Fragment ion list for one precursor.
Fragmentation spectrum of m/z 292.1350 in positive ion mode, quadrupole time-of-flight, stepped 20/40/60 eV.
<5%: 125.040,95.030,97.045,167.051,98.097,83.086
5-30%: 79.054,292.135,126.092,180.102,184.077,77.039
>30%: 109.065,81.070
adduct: [M+H-NH3]+
formula: C16H21FN2O3
smiles: c1cccc(F)c1OCCC(=O)NC1CCCCC1C(N)=O
